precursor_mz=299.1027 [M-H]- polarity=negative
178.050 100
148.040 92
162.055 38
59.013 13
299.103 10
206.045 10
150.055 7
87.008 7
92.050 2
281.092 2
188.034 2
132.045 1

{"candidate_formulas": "C11H25ClN2OS2 (+1.0 ppm), C9H13FN8O3 (+1.7 ppm), C16H19ClF2O (+2.4 ppm), C7H15F3N8S (+2.4 ppm), C16H16N2O4 (-3.4 ppm); 20 CHNOPSFCl formulas within 5 ppm", "formula": "C16H16N2O4", "precursor_ion": "C16H15N2O4-", "class": "Benzenoids > Benzene and substituted derivatives", "smiles": "O=C(Nc1ccccc1)C(O)C(O)C(=O)Nc1ccccc1", "name": "2,3-dihydroxy-N,N'-diphenylbutanediamide", "instrument": "Orbitrap ID-X", "collision_energy": "20% (normalized)"}
